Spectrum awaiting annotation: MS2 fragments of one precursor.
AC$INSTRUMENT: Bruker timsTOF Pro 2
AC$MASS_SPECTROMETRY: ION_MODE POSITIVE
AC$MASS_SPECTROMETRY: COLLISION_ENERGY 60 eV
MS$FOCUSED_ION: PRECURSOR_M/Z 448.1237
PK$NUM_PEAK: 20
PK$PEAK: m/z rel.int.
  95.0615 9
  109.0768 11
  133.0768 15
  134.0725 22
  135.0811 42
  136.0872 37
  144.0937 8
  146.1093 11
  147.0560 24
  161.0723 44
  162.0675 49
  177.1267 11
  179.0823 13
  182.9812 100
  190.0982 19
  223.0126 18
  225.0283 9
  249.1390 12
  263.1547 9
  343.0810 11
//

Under [M+H]+, neutral M equals 448.1237 - 1.0073 = 447.1164 Da.
Allowing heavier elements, C21H26BrN3O3 fits at +1.5 ppm (RDBE 10).
Fragment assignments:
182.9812 C8H8Br+, loss of C13H19N3O3
162.0675 C8H8N3O+, loss of C13H19BrO2
161.0723 C9H9N2O+, loss of C12H18BrNO2
136.0872 C7H10N3+, loss of C14H17BrO3
135.0811 C9H11O+, loss of C12H16BrN3O2
Bond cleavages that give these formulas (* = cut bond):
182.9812 *Cc1ccc(Br)c(C)c1
136.0872 *NC1CCCn2nc(*)cc21
Conclusion: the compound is COC(=O)c1cc2n(n1)CCCC2NC(=O)C(C)(C)Cc1ccc(Br)c(C)c1, formula C21H26BrN3O3.
Exact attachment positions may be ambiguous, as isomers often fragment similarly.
